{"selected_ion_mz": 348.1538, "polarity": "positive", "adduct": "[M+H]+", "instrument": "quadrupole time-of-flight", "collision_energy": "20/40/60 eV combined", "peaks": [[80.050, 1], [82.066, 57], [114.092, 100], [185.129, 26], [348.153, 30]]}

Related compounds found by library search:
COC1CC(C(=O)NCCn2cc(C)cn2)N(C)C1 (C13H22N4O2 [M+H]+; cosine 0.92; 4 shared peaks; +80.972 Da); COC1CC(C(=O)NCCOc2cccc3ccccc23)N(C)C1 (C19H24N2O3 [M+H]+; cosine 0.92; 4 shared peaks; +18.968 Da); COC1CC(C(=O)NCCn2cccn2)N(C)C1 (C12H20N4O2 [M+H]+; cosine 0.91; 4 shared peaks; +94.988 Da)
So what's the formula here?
C15H20F3N3O3
Structure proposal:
COC1CC(C(=O)NCCOc2ncccc2C(F)(F)F)N(C)C1
